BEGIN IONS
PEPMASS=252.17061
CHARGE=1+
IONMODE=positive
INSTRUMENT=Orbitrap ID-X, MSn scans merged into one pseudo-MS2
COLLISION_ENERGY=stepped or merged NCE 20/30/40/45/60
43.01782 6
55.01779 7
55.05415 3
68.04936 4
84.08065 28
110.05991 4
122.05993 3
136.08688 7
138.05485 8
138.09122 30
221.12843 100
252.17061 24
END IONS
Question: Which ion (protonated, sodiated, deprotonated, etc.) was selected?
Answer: [M+H]+
Question: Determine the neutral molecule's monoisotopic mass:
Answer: 251.1634
Question: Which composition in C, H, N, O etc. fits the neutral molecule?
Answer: C13H21N3O2
Question: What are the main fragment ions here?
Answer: 221.12843 C12H17N2O2+, 138.09122 C8H12NO+, 138.05485 C7H8NO2+, 110.05991 C6H8NO+, 84.08065 C5H10N+, 68.04936 C4H6N+, 55.01779 C3H3O+, 43.01782 C2H3O+
Question: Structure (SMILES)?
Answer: CNCC1CCCN1C(=O)CCc1cc(C)on1
